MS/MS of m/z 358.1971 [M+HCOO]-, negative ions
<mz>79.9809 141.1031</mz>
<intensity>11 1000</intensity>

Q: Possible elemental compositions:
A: C9H28N7O3P (-0.7 ppm), C15H27N3O4 (-4.0 ppm), C11H23N9O2 (+4.6 ppm), C16H25F2N3O (+7.4 ppm), C18H26F3N (-9.1 ppm); 15 CHNOPSFCl formulas within 10 ppm
Q: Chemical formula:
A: C15H27N3O4
Q: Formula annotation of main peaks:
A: 141.1031 C7H13N2O-
Q: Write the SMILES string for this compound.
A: COCC(NC(=O)N1CCCC(CC(N)=O)C1)C1CCCO1
Q: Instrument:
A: Bruker timsTOF Pro 2
Q: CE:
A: 40 eV
Q: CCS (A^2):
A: 184.1
